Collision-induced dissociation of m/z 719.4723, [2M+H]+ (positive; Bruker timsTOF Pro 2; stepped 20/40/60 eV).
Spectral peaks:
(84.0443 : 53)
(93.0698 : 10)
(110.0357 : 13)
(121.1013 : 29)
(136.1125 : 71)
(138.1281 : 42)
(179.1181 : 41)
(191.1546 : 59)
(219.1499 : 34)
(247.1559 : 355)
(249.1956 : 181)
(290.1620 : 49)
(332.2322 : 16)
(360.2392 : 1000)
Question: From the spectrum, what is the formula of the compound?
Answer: C19H29N5O2
Question: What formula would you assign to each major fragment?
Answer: 360.2392 C19H30N5O2+; 249.1956 C15H25N2O+; 247.1559 C13H19N4O+
Question: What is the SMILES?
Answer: Cc1n[nH]nc1C(=O)N1CCCC2C(NC(=O)CC3(C)CC3)C(C)(C)C21
